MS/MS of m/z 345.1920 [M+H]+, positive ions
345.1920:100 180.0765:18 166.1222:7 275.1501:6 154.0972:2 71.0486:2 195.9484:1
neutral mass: 344.1848
candidate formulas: C16H26F2N4S (+0.3 ppm), C18H24N4O3 (-0.3 ppm), C17H32Cl2F2 (-0.5 ppm), C13H25ClN8O (+2.1 ppm), C11H24N10OS (-2.3 ppm); 22 CHNOPSFCl formulas within 5 ppm
formula: C18H24N4O3
fragments: 275.1501 C14H19N4O2+; 180.0765 C8H10N3O2+; 166.1222 C10H16NO+
groups: urea, benzene ring, pyrazole
smiles: CCCCOc1ccc(NC(=O)Nc2cnn(C3CCOC3)c2)cc1
instrument: Orbitrap ID-X
collision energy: NCE 20%
